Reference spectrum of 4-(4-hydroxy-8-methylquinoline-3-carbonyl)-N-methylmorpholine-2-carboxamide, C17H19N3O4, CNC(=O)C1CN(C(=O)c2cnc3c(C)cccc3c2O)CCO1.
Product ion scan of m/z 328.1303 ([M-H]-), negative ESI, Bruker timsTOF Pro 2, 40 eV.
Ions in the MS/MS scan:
Major: 158.061, 202.051, 215.083, 227.083
Moderate: 86.025, 125.071, 130.051, 197.072
